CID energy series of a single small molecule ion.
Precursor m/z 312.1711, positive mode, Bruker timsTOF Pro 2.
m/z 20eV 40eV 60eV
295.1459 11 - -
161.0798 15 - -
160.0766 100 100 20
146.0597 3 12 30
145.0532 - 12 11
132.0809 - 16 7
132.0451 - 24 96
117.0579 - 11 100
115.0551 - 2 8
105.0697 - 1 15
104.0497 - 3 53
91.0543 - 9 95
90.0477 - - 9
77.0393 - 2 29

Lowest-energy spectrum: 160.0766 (C10H10NO+) on top. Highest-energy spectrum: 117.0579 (C8H7N+) on top.
Question: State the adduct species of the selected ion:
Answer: [M+H]+
Question: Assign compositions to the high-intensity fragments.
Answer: 295.1459 C18H19N2O2+; 160.0766 C10H10NO+; 146.0597 C9H8NO+; 145.0532 C9H7NO+; 132.0809 C9H10N+; 132.0451 C8H6NO+; 117.0579 C8H7N+; 105.0697 C8H9+
Question: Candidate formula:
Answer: C18H21N3O2
Question: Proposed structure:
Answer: CCN(C(=O)CNc1cccc(C)c1C(N)=O)c1ccccc1
